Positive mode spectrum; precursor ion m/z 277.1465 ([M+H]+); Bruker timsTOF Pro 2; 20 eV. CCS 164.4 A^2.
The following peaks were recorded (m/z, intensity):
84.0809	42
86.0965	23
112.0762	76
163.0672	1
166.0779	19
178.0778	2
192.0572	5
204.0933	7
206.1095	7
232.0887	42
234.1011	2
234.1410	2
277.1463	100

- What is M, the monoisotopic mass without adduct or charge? 276.1386
- Deduce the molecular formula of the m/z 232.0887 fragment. C12H11FN3O+
- Give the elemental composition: C14H17FN4O
- How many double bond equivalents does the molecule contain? 8
- Notes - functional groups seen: amide; tertiary amine; benzene ring; imidazole; aryl fluoride
- Annotated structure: c12cc(F)ccc1n(C)c(NC(=O)C1(N(C)C)CC1)n2
